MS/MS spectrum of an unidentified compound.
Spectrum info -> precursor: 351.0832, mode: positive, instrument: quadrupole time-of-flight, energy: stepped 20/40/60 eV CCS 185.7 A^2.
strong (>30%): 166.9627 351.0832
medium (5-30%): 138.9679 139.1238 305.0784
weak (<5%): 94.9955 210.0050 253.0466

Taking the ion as [M+H]+, the neutral mass is 351.0832 - 1.0073 = 350.0759 Da.
Only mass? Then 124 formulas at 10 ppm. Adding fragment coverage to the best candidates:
C10H17F3N2O6S -0.1 ppm, 95%
C16H18N2O3S2 +0.1 ppm, 100%
C12H15FN2O9 -0.7 ppm, 95%
C11H19ClN6OS2 +2.6 ppm, 96%
C10H19N6O2PS2 +3.1 ppm, 100%
Candidate C16H18N2O3S2 preferred (+0.1 ppm, RDBE 9); candidates such as C10H19N6O2PS2 achieve the same coverage only with more heteroatom kinds.
Product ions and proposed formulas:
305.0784 C15H17N2OS2+, loss of formic acid (or H2O + CO) (CH2O2)
166.9627 C7H3OS2+, loss of C9H16N2O2
139.1238 C8H15N2+, loss of C8H4O3S2
138.9679 C6H3S2+, loss of C10H16N2O3
Correct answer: O=C(O)C(C1CC1)N1CCN(C(=O)c2cc3sccc3s2)CC1 with formula C16H18N2O3S2
